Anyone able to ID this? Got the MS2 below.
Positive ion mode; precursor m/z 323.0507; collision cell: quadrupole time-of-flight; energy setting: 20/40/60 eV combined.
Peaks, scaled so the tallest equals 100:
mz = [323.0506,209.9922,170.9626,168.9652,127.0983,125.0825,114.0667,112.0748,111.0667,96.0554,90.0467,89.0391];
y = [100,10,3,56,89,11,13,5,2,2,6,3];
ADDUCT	[M+H]+
FORMULA	C13H15BrN4O
GROUPS	amide; benzene ring; aryl bromide
SMILES	Cc1nnc(N(C)C(=O)Cc2ccc(Br)cc2)n1C
